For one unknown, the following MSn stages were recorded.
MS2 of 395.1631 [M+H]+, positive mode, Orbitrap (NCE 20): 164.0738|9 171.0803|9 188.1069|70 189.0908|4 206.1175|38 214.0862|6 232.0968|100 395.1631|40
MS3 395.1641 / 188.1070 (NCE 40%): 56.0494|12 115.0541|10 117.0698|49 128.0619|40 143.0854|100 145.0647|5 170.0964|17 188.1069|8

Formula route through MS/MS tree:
C19H27N2O5S+, minus C7H13NO4S gives C12H14NO+
Formula	C19H26N2O5S
Smiles	O=C(O)c1ccccc1C1CCN(C(=O)NCC2CCCCS2(=O)=O)CC1
